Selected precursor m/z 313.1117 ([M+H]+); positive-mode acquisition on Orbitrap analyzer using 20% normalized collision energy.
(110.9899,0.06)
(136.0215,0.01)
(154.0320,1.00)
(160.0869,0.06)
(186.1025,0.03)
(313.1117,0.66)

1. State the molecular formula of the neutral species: C16H16N4OS
2. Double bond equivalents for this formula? 11
3. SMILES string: Cc1cc(-c2cccnc2)nn1CCNC(=O)c1ccsc1
